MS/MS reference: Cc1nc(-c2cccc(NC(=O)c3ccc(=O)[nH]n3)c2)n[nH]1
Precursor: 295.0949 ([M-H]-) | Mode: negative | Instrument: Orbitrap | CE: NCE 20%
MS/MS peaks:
strong (>30%): 199.062 [C10H7N4O-] 295.094 [C14H11N6O2-]
medium (5-30%): 95.025 [C4H3N2O-]
weak (<5%): 41.998 [CNO-] 252.088
